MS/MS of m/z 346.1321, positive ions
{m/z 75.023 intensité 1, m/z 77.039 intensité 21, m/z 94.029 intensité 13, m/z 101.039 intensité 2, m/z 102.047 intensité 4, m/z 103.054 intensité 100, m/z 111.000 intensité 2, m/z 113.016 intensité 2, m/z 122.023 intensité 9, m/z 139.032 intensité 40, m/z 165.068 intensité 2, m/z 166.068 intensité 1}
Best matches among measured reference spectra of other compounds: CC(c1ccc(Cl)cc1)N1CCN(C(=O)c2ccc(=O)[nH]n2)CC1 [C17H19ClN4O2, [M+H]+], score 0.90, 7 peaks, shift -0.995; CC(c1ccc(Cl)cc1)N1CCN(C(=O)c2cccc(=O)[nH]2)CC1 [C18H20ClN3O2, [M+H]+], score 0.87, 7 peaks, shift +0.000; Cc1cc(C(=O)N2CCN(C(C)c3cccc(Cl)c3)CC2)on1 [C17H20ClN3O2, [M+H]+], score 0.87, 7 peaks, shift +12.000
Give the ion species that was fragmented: [M+H]+
MolecularFormula: C18H20ClN3O2
Give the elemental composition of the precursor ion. C18H21ClN3O2+
What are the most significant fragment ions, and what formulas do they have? 139.032 C8H8Cl+; 122.023 C6H4NO2+; 103.054 C8H7+; 102.047 C8H6+; 94.029 C5H4NO+; 77.039 C6H5+
Which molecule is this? 4-{4-[1-(4-chlorophenyl)ethyl]piperazine-1-carbonyl}-1,2-dihydropyridin-2-one
Write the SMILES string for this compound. CC(c1ccc(Cl)cc1)N1CCN(C(=O)c2cc[nH]c(=O)c2)CC1
Instrument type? Bruker timsTOF Pro 2
Which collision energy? 60 eV
Collision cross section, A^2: 189.6
